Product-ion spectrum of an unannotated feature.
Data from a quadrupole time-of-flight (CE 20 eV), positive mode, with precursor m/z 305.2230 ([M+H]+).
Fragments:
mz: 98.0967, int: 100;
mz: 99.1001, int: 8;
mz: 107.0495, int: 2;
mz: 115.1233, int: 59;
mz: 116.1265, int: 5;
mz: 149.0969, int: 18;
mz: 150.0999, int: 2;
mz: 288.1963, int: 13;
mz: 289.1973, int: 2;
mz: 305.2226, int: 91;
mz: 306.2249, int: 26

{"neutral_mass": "304.2151", "precursor_ion": "C18H29N2O2+", "fragments": "288.1963 C18H26NO2+; 149.0969 C10H13O+; 115.1233 C6H15N2+; 98.0967 C6H12N+", "neutral_losses": "H3N (ammonia) to 288.1963", "diagnostic_ions": "107.0495 = hydroxybenzyl", "formula": "C18H28N2O2", "rdbe": "6", "groups": "amide; primary amine; benzene ring; piperidine", "smiles": "CCCOc1ccc(CCC(=O)N2CCC(N)CC2C)cc1"}
